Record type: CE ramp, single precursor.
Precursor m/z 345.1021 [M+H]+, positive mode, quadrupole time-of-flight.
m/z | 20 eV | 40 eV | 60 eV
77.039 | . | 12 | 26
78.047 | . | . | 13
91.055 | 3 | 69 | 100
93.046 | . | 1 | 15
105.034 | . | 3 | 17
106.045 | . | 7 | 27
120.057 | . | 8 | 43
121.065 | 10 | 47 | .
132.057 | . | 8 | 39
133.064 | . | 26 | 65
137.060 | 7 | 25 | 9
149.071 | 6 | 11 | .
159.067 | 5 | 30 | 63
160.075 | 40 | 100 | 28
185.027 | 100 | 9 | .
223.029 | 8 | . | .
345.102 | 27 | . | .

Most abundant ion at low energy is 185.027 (C8H9O3S+); at high energy it is 91.055 (C7H7+).
Write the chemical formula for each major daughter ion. 185.027 C8H9O3S+, 159.067 C8H7N4+, 121.065 C8H9O+, 105.034 C7H5O+, 93.046 C5H5N2+, 91.055 C7H7+, 78.047 C6H6+, 77.039 C6H5+
Determine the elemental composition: C16H16N4O3S
Structure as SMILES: COc1ccc(S(=O)(=O)Nc2cccnc2-n2cccn2)cc1C
